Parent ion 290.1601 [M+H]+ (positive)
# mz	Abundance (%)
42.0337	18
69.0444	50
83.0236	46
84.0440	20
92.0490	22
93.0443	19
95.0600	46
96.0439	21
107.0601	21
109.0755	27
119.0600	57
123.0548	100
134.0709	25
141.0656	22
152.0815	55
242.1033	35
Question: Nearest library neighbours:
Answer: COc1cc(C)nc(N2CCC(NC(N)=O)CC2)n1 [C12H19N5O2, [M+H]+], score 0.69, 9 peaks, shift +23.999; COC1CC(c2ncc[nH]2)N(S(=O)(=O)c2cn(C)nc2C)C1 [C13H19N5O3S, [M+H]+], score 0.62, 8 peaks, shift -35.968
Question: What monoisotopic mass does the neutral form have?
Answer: 289.1539
Question: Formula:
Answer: C14H19N5O2
Question: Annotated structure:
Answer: O(C)c1cc(C)nc(N2CC(OC)(c3ccnn3C)C2)n1
Question: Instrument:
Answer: Orbitrap ID-X
Question: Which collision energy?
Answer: 60% (normalized)
